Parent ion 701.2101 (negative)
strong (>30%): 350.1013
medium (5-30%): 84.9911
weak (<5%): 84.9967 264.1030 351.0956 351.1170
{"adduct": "[2M-H]-", "neutral_mass": "351.1082", "formula": "C18H16F3NO3", "precursor_ion": "C36H31F6N2O6-", "fragments": "350.1013 C18H15F3NO3-, 264.1030 C17H14NO2-, 84.9911 CF3O-", "smiles": "O=C(Cc1ccc(O)cc1)NC1(c2cccc(OC(F)(F)F)c2)CC1", "instrument": "Bruker timsTOF Pro 2", "collision_energy": "60 eV", "ccs": "257.4"}
